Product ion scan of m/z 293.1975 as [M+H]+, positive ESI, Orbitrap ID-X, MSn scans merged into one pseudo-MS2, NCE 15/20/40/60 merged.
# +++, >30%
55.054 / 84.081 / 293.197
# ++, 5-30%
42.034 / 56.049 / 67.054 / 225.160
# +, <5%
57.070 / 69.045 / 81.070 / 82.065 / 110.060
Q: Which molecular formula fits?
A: C15H24N4O2
Q: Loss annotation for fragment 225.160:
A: C3H4N2
Q: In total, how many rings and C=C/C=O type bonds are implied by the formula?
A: 6
Q: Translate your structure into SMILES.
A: O=C(NC1CCC(O)CC1)N1CCC(n2ccnc2)CC1
